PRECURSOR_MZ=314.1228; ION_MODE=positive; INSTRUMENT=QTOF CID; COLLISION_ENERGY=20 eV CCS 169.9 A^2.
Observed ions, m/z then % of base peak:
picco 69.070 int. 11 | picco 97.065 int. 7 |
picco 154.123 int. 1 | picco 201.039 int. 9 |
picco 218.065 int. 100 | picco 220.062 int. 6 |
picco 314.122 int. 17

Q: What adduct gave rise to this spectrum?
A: [M+H]+
Q: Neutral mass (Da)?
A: 313.1148
Q: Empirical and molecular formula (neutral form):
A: C15H20FNO3S
Q: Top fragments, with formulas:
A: 218.065 C9H13FNO2S+, 201.039 C9H10FO2S+, 69.070 C5H9+
Q: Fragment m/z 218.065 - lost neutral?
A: C6H8O
Q: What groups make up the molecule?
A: amide; sulfone; benzene ring; aryl fluoride
Q: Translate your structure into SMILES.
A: O=C(NCCCS(=O)(=O)c1ccccc1F)C1CCCC1
